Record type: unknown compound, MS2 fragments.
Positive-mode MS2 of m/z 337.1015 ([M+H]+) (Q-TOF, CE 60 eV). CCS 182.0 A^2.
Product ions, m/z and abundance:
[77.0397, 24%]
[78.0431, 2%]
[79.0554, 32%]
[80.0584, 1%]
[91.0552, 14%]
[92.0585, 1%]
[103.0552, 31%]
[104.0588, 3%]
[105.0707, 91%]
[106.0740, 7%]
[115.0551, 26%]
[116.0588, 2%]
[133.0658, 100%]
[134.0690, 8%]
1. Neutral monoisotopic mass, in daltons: 336.0932
2. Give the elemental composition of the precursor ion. C19H17N2O2S+
3. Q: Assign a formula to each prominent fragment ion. 133.0658 C9H9O+, 105.0707 C8H9+, 79.0554 C6H7+
4. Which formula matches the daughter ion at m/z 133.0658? C9H9O+
5. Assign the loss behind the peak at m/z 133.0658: C10H8N2OS
6. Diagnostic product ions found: 91.0552 = benzyl/tropylium, 77.0397 = phenyl
7. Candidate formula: C19H16N2O2S
8. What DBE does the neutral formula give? 13
9. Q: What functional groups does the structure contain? amide, benzene ring, thiazole
10. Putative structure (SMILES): O=C(Nc1nc(-c2ccccc2)cs1)C1OCCc2ccccc21
